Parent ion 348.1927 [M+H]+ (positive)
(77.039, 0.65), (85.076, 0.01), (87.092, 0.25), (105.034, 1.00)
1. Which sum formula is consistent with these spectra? C18H25N3O4
2. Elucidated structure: CC(C)COC(=O)N1CCN(C(=O)CNC(=O)c2ccccc2)CC1
3. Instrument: Bruker timsTOF Pro 2
4. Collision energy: 60 eV
5. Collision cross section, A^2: 186.4
